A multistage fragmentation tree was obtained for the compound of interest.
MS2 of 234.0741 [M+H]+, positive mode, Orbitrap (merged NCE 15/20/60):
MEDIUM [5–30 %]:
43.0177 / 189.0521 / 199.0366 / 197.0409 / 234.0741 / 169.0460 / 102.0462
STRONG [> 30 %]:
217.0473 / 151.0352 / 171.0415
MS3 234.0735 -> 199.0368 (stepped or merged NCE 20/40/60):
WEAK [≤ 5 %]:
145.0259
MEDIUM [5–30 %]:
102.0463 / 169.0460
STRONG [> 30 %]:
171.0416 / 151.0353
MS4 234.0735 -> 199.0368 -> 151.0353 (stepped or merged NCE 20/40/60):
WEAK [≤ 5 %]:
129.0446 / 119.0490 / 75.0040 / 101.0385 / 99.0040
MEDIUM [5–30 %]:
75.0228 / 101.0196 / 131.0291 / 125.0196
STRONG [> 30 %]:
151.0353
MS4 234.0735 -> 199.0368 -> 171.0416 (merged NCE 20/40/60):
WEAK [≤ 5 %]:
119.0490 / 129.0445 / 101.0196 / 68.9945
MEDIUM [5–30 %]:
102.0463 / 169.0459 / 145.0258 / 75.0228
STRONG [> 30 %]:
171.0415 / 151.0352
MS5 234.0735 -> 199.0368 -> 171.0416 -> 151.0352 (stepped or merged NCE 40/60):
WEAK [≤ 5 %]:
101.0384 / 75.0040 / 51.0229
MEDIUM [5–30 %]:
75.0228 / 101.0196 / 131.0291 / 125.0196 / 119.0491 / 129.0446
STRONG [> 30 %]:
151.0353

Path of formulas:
C10H11F3NO2+ -(H5NO)-> C10H6F3O+ -(CHFO)-> C9H5F2+
C10H11F3NO2+ -(H5NO)-> C10H6F3O+ -(CO)-> C9H6F3+ -(FH)-> C9H5F2+
formula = C10H10F3NO2
smiles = CC(N)(C(=O)O)c1cccc(C(F)(F)F)c1
name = 2-amino-2-[3-(trifluoromethyl)phenyl]propanoic acid
